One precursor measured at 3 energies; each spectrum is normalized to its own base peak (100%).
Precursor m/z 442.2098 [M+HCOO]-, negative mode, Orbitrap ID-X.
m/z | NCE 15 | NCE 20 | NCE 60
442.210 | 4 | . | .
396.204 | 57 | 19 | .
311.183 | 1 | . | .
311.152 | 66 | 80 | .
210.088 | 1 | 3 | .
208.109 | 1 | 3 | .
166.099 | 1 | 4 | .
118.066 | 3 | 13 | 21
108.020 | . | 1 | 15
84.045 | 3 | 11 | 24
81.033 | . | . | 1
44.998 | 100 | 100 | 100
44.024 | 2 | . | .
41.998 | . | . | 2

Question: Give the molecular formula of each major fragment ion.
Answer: 396.204 C21H26N5O3-, 311.152 C17H19N4O2-, 118.066 C8H8N-, 108.020 C4H2N3O-, 84.045 C4H6NO-
Question: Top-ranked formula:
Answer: C21H27N5O3
Question: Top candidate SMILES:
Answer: O=C(Nc1cnn(CC2CCCO2)c1)NC(CN1CCCC1=O)c1ccccc1
